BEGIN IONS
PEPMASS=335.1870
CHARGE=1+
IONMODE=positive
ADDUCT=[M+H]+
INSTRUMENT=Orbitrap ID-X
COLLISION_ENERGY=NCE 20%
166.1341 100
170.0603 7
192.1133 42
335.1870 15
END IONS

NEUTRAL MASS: 334.1794
CANDIDATE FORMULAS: C14H27ClF4N2 (-0.5 ppm), C20H22N4O (+1.1 ppm), C20H30S2 (+2.5 ppm); 16 CHNOPSFCl formulas within 5 ppm
FORMULA: C20H22N4O
PRECURSOR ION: C20H23N4O+
FRAGMENTS: 192.1133 C10H14N3O+, 170.0603 C11H8NO+, 166.1341 C9H16N3+
GROUPS: amide, benzene ring, piperidine, imidazole
SMILES: O=C(c1ccc(-c2ccccc2)[nH]1)N1CCC(Cc2ncc[nH]2)CC1
